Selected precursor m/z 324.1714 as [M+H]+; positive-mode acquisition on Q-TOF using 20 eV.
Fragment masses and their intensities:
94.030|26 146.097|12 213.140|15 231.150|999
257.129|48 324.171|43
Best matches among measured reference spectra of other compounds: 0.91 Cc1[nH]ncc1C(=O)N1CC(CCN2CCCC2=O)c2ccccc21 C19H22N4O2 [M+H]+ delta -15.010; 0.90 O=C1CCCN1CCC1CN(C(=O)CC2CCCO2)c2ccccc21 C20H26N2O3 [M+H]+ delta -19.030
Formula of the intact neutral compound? C19H21N3O2
Assigned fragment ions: 257.129 C15H17N2O2+, 231.150 C14H19N2O+
Molecular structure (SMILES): O=C1CCCN1CCC1CN(C(=O)c2ccc[nH]2)c2ccccc21
